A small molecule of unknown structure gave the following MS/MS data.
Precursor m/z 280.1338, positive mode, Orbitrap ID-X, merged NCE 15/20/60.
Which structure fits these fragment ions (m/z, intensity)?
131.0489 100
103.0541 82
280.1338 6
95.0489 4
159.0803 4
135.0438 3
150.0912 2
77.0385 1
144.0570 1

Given [M+H-H2O]+, one obtains M = 280.1338 + 17.0033 = 297.1371 Da.
Candidates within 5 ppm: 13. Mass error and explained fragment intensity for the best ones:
C15H20FNO4 -1.8 ppm, 100%
C18H19NO3 +2.0 ppm, 100%
C8H17F2N7O3 +3.3 ppm, 56%
C8H20FN7O2S -4.2 ppm, 56%
Equal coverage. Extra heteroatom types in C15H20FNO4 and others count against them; C18H19NO3 stands (+2.0 ppm, RDBE 10).
Main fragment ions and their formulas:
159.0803 C11H11O+, loss of C7H7NO
131.0489 C9H7O+, loss of C9H11NO
103.0541 C8H7+, loss of C10H11NO2
95.0489 C6H7O+, loss of C12H11NO
Give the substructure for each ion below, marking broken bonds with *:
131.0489 *C(=O)C=Cc1ccccc1
103.0541 *C=Cc1ccccc1
95.0489 *Oc1ccc(*)cc1
Anyone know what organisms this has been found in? Aegle marmelos, Zanthoxylum coriaceum, Zanthoxylum acuminatum
Answer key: (-)-aegeline (C18H19NO3); SMILES COc1ccc(C(O)CNC(=O)C=Cc2ccccc2)cc1
